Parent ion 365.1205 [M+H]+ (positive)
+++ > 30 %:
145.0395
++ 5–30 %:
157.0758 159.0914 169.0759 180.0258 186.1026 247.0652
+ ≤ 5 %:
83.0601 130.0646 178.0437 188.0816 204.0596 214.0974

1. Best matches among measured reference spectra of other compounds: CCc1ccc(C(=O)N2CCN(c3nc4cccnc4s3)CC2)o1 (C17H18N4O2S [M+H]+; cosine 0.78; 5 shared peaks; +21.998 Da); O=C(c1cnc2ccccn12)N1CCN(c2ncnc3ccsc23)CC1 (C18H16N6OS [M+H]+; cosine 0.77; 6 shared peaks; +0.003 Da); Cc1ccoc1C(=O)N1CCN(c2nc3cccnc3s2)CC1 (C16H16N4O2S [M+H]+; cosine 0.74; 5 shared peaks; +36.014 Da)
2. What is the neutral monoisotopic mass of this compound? 364.1136
3. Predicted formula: C20H14F2N4O
4. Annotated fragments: 214.0974 C12H12N3O+; 186.1026 C11H12N3+; 180.0258 C9H4F2NO+; 169.0759 C11H9N2+; 159.0914 C10H11N2+; 157.0758 C10H9N2+
5. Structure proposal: O=C(c1cc2c(F)ccc(F)c2[nH]1)N1Cc2cnn(-c3ccccc3)c2C1
6. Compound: 4,7-difluoro-2-{1-phenyl-1H,4H,5H,6H-pyrrolo[3,4-c]pyrazole-5-carbonyl}-1H-indole
7. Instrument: Orbitrap ID-X
8. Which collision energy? NCE 45%
